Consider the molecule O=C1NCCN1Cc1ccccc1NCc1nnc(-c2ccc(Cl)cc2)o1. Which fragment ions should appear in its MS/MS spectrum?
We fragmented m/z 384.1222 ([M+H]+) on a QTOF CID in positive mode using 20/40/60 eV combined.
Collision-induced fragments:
91.055 23
99.056 19
106.066 3
111.001 4
117.058 5
118.066 58
120.082 10
138.996 10
181.018 11
193.017 3
204.114 22
298.075 100
